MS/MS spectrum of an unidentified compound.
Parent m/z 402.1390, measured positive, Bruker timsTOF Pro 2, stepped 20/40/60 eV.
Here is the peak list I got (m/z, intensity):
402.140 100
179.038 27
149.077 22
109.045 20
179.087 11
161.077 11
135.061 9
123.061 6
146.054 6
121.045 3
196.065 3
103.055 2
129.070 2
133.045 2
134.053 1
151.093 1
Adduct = [M+H]+
Formula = C21H21ClFN3O2
Smiles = O=C(NCc1nc2cccc(Cl)c2n1C)C1(c2cccc(F)c2)CCOCC1
Name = N-[(7-chloro-1-methyl-1H-1,3-benzodiazol-2-yl)methyl]-4-(3-fluorophenyl)oxane-4-carboxamide
